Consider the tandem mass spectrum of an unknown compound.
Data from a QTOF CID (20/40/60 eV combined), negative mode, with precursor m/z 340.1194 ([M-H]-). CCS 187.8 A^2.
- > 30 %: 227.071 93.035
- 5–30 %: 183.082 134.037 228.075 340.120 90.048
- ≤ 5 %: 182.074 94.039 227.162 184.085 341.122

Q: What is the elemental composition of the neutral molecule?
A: C19H19NO5
Q: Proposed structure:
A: O=C(O)C1COCCN1C(=O)c1ccc(COc2ccccc2)cc1
